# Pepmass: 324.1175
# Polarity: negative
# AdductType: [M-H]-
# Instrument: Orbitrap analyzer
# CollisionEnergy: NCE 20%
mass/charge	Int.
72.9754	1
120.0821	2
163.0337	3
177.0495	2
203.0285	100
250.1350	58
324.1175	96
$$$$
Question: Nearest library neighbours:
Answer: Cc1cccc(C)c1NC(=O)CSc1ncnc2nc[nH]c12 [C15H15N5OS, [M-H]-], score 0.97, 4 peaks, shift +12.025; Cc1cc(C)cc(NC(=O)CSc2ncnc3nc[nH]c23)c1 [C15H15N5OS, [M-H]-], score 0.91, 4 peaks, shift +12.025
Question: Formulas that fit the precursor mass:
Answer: C10H15N9O4 (+0.2 ppm), C18H19N3OS (-0.3 ppm), C14H22ClF2NO3 (-2.6 ppm); 22 CHNOPSFCl formulas within 5 ppm
Question: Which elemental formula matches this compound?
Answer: C18H19N3OS
Question: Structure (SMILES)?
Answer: Cc1ccc2nc(SCC(=O)Nc3ccc(C)c(C)c3)[nH]c2c1
